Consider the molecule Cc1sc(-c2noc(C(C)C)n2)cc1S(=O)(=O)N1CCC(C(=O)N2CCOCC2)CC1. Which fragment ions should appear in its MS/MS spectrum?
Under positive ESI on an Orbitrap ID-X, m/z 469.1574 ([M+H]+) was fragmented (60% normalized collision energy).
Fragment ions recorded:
#1 271.0205|100 C10H11N2O3S2+
#2 235.0646|13
#3 223.0534|100 C10H11N2O2S+
#4 207.0583|32 C10H11N2OS+
#5 153.9955|8 C6H4NO2S+
#6 138.0003|16 C6H4NOS+
#7 137.0164|27 C6H5N2S+
#8 110.0054|12 C5H4NS+
#9 88.0752|60 C4H10NO+
#10 84.0803|7 C5H10N+
#11 82.0647|56 C5H8N+
#12 78.0334|16 C5H4N+
#13 71.0487|23 C4H7O+
#14 70.0647|15 C4H8N+
#15 51.0227|8 C4H3+
#16 43.0540|10 C3H7+
